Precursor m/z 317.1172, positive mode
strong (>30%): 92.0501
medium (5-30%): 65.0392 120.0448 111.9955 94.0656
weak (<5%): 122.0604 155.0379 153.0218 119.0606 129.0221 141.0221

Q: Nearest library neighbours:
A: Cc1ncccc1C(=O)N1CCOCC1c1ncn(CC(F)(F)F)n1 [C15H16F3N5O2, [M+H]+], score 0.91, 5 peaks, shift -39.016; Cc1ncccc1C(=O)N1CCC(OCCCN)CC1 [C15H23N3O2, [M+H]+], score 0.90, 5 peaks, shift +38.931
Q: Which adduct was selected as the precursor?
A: [M+H]+
Q: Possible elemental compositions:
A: C13H17F5O3 (+0.4 ppm), C13H20N2O5S (+2.0 ppm), C16H17ClN4O (+2.6 ppm), C14H21FN2OS2 (+6.3 ppm); 60 CHNOPSFCl formulas within 10 ppm
Q: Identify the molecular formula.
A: C16H17ClN4O
Q: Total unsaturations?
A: 10
Q: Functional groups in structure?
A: amide; pyridine; piperazine; aryl chloride
Q: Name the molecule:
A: 1-(5-chloropyridin-2-yl)-4-(5-methylpyridine-3-carbonyl)piperazine
Q: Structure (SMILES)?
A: c1cc(Cl)cnc1N1CCN(C(=O)c2cncc(C)c2)CC1
Q: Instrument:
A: Bruker timsTOF Pro 2
Q: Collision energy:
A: 60 eV
Q: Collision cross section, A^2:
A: 174.4
